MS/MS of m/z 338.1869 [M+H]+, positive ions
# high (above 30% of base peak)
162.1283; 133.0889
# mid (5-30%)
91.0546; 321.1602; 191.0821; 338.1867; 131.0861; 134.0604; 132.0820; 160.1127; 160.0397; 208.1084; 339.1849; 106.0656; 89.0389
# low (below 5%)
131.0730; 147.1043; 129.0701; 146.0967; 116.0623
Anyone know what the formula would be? C20H23N3O2. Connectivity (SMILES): c1cccc(C2(CN(C)C(=O)NCc3cccc(C(N)=O)c3)CC2)c1. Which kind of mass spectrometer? Bruker timsTOF Pro 2. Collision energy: stepped 20/40/60 eV. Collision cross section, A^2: 181.4.
